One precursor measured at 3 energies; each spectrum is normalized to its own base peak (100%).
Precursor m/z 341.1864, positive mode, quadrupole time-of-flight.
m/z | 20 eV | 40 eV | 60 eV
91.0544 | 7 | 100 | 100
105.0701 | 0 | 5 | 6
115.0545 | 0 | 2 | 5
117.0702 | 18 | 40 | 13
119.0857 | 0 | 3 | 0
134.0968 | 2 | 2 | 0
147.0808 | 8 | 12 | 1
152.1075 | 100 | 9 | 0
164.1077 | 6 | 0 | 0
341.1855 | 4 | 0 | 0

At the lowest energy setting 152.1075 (C9H14NO+) is the base peak; at the highest, 91.0544 (C7H7+) is.
Selected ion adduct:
[M+H]+
Which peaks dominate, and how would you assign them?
152.1075 C9H14NO+, 147.0808 C10H11O+, 117.0702 C9H9+, 91.0544 C7H7+
Candidate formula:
C20H24N2O3
Structure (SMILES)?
CC(NC(=O)NC(CO)Cc1ccccc1)C1COc2ccccc21
